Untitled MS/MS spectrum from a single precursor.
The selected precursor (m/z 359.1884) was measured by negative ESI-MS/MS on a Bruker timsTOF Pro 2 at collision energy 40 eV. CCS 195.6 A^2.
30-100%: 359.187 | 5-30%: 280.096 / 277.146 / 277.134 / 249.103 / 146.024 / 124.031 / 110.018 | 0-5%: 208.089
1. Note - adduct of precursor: [M-H]-
2. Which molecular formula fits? C19H25FN4O2
3. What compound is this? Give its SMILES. CN(CC1CCCN(C)C1c1ccnn1C)C(=O)c1ccc(O)cc1F
